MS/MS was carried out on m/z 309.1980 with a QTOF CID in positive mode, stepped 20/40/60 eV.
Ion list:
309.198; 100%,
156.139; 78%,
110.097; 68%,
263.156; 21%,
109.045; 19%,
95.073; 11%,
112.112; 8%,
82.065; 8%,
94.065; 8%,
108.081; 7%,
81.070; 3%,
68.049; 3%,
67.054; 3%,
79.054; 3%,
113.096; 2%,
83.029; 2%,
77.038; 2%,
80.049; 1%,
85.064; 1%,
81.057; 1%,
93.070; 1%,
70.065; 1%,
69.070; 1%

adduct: [M+H]+
formula: C17H25FN2O2
rdbe: 6
smiles: CCOCC1CCN(CC(=O)NCc2ccc(F)cc2)CC1
